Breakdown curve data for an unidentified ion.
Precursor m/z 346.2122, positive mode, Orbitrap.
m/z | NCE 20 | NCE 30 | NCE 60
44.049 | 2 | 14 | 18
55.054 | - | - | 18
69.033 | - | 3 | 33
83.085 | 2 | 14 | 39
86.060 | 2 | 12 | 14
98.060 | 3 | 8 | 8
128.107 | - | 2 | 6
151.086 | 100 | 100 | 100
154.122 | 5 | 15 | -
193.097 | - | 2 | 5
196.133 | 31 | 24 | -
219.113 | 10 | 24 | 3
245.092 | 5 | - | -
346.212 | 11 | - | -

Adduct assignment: [M+H]+
Peak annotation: 219.113 C12H15N2O2+; 196.133 C11H18NO2+; 154.122 C9H16NO+; 151.086 C8H11N2O+; 86.060 C4H8NO+; 83.085 C6H11+; 69.033 C4H5O+; 55.054 C4H7+
So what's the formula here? C19H27N3O3
Canonical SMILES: Cc1cnc2c(c1)N(C(=O)CC(C)NC(=O)C1CCCCC1)CCO2
